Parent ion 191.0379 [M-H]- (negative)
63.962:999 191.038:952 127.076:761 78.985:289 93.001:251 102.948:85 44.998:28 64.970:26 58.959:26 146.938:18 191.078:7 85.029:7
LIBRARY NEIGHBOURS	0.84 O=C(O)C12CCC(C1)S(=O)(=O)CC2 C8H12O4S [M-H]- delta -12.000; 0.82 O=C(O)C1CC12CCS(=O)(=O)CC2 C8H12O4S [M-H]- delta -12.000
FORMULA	C7H12O4S
NEUTRAL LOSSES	O2S (sulfur dioxide) to 127.076
SMILES	CC1CC(C(=O)O)CCS1(=O)=O
INSTRUMENT	Orbitrap ID-X, MSn scans merged into one pseudo-MS2
COLLISION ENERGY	NCE 20/30/40/60 merged
